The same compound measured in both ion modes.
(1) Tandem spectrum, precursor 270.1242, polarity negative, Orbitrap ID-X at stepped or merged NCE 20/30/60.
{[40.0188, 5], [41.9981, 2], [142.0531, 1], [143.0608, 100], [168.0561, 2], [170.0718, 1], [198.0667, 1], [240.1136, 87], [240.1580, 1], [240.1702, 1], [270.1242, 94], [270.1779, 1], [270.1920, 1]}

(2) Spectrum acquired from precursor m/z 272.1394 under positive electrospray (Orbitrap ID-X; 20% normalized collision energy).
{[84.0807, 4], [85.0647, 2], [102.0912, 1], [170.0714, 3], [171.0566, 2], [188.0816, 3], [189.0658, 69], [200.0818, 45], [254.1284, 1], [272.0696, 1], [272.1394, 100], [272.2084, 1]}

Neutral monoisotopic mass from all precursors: 271.1315 from 270.1242 as [M-H]-; 271.1321 from 272.1394 as [M+H]+.
Formula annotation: C15H17N3O2. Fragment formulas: from the [M+H]+ precursor, 200.0818 C11H10N3O+; 84.0807 C5H10N+. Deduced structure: c1ccccc1-c1ncc(C(=O)NCC2(C)COC2)[nH]1.
